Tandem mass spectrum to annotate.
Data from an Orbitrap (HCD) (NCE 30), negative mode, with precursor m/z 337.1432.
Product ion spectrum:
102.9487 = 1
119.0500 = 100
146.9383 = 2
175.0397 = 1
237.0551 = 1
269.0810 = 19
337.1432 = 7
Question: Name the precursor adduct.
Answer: [M-H]-
Question: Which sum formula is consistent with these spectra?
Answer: C21H22O4
Question: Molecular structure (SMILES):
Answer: COc1cc2c(cc1CC=C(C)C)C(=O)CC(c1ccc(O)cc1)O2
Question: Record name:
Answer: Bavachinin
